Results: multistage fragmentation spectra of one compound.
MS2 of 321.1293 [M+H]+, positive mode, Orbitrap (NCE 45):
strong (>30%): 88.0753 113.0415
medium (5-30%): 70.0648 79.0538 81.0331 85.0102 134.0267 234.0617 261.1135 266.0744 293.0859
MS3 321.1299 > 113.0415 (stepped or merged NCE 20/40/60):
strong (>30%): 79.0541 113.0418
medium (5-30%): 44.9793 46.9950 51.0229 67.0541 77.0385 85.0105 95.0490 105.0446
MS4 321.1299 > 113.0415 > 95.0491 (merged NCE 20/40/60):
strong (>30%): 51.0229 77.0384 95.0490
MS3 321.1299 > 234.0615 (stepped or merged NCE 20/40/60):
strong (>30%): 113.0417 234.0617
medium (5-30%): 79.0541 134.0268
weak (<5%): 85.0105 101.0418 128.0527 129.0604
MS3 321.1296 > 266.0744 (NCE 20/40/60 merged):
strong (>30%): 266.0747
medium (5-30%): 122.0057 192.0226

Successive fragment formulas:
C13H25N2O3S2+ -(C7H16N2O3S)-> C6H9S+
C13H25N2O3S2+ -(C4H9NO)-> C9H16NO2S2+
C13H25N2O3S2+ -(C4H7)-> C9H18N2O3S2+
FORMULA	C13H24N2O3S2
SMILES	O1CCN(C2(CNS(=O)(=O)C3CC3)CCSCC2)CC1
